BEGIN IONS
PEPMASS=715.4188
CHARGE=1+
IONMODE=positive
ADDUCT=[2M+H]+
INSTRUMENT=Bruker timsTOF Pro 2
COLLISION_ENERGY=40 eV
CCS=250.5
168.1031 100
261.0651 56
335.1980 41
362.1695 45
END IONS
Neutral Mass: 357.2052
Formula: C20H27N3O3
Name: 3-(2-oxopiperidin-1-yl)-N-[3-(2-oxopiperidin-1-yl)phenyl]butanamide
Smiles: CC(CC(=O)Nc1cccc(N2CCCCC2=O)c1)N1CCCCC1=O
